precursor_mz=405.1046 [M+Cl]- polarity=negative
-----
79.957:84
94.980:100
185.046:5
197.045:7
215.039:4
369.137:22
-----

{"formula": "C20H22N2O3S", "precursor_ion": "C20H22ClN2O3S-", "rdbe": "11", "groups": "sulfone; urea; benzene ring", "smiles": "Cc1ccc(N2C(=O)N(c3cccc(C)c3C)C3CS(=O)(=O)CC32)cc1", "instrument": "Orbitrap ID-X, MSn scans merged into one pseudo-MS2", "collision_energy": "NCE 15/20/40/60 merged"}
